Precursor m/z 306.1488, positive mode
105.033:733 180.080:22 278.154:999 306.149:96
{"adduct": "[M+H-H2O]+", "candidate_formulas": "C20H21NO3 (-0.2 ppm), C11H23FN5O3P (-0.5 ppm), C10H19F2N7O3 (+1.1 ppm), C12H25N3O5S (+1.8 ppm), C15H21F4NO2 (+3.9 ppm); 18 CHNOPSFCl formulas within 5 ppm", "formula": "C20H21NO3", "diagnostic_ions": "105.033 = benzoyl", "smiles": "O=C(OC1(C(=O)Nc2ccccc2)CCCCC1)c1ccccc1", "instrument": "Orbitrap ID-X", "collision_energy": "20% (normalized)"}
